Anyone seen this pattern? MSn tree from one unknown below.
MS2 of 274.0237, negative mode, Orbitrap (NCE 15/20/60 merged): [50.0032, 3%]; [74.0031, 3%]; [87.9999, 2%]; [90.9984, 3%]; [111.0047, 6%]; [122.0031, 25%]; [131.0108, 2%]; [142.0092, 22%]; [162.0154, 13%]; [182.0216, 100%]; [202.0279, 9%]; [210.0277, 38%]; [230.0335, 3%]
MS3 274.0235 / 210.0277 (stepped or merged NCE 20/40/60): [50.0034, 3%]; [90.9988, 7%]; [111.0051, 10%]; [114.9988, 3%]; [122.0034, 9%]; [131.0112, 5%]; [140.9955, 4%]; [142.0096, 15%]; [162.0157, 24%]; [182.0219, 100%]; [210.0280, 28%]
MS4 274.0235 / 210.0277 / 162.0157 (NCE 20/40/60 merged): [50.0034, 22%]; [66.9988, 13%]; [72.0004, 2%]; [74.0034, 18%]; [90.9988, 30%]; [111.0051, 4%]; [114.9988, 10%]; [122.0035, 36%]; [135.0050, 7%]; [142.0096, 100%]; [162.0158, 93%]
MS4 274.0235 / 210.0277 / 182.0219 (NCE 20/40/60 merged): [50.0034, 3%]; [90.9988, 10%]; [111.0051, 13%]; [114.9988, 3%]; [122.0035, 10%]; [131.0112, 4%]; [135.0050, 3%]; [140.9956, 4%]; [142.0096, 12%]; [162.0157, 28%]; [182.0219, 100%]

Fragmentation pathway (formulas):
C10H4F4N3O2-, minus CHFO2 gives C9H3F3N3-, minus FHN2 gives C9H2F2N-
C10H4F4N3O2-, minus CHFO2 gives C9H3F3N3-, minus N2 gives C9H3F3N-
Question: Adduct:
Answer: [M-H]-
Question: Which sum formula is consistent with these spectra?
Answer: C10H5F4N3O2
Question: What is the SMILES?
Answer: O=C(O)c1nnn(-c2ccccc2F)c1C(F)(F)F
Question: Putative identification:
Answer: 1-(2-fluorophenyl)-5-(trifluoromethyl)-1H-1,2,3-triazole-4-carboxylic acid
